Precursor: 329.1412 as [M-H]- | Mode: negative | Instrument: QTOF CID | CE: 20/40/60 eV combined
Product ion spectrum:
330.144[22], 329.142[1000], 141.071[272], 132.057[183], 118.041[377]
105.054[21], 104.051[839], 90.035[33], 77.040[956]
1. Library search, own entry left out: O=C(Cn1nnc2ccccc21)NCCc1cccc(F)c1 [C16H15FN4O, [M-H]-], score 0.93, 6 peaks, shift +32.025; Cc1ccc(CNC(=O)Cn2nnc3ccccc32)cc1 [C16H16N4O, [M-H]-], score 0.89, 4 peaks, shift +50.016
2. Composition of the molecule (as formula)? C20H18N4O
3. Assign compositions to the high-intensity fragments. 141.071 C11H9-, 132.057 C7H6N3-, 118.041 C6H4N3-
4. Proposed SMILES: O=C(Cn1nnc2ccccc21)NCCc1cccc2ccccc12
